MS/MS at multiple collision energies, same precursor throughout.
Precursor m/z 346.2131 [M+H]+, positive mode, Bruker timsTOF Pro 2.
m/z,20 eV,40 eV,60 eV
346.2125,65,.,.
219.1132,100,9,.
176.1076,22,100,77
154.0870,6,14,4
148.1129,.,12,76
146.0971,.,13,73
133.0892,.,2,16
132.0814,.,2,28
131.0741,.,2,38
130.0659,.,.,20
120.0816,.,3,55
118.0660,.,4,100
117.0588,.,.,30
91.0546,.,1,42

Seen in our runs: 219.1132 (C12H15N2O2+) tops the low-energy scan, 118.0660 (C8H8N+) tops the high-energy scan.
- Product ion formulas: 219.1132 C12H15N2O2+; 176.1076 C11H14NO+; 154.0870 C8H12NO2+; 148.1129 C10H14N+; 146.0971 C10H12N+; 133.0892 C9H11N+; 132.0814 C9H10N+; 131.0741 C9H9N+
- Proposed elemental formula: C19H27N3O3
- Give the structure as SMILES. O=C(NCc1ccccc1N1CCOCC1)N1CCC2(CCOC2)C1
